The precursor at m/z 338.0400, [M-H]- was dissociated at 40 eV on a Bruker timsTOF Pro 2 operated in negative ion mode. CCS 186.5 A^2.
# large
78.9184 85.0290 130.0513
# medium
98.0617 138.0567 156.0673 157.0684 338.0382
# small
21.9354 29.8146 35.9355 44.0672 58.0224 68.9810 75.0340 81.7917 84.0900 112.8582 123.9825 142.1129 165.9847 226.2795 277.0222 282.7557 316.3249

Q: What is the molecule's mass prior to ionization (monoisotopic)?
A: 339.0470
Q: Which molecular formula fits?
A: C15H18BrNO3
Q: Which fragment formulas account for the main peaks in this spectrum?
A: 130.0513 C5H8NO3-, 85.0290 C4H5O2-, 78.9184 Br-
Q: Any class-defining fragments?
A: 78.9184 = bromide
Q: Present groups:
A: amide, alcohol, benzene ring, aryl bromide
Q: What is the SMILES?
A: O=C(NC1CC(c2ccc(Br)cc2)C1)C1(O)CCOC1
